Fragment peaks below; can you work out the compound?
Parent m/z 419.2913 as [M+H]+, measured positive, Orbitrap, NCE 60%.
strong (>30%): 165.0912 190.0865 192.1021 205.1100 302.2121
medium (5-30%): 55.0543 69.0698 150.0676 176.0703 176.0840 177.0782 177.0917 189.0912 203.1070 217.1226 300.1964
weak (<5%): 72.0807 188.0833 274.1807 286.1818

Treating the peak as [M+H]+ leaves a neutral of 419.2913 - 1.0073 = 418.2840 Da.
17 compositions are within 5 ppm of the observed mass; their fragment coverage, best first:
C24H38N2O4 +2.1 ppm, 91%
C18H39N6O3P +4.5 ppm, 52%
C17H38N8O2S +0.4 ppm, 37%
C19H39ClN6O2 +4.1 ppm, 18%
C14H36F2N8O4 +3.0 ppm, 13%
best_formula=C24H38N2O4 ppm_error=+2.1 rdbe=7
How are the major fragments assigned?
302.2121 C19H28NO2+, loss of C5H11NO2
205.1100 C12H15NO2+, loss of C12H24NO2
192.1021 C11H14NO2+, loss of C13H25NO2
190.0865 C11H12NO2+, loss of C13H27NO2
165.0912 C10H13O2+, loss of C14H26N2O2
69.0698 C5H9+, loss of C19H30N2O4
55.0543 C4H7+, loss of C20H32N2O4
Fragment-to-structure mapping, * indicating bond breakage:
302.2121 *C1CC2c3cc(OC)c(OC)cc3CCN2CC1CC(C)C
192.1021 *C1c2cc(OC)c(OC)cc2CCN1*
190.0865 *C1c2cc(OC)c(OC)cc2CCN1*
165.0912 *CCc1cc(OC)c(OC)cc1*
This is Valbenazine (C24H38N2O4): COc1cc2c(cc1OC)C1CC(OC(=O)C(N)C(C)C)C(CC(C)C)CN1CC2
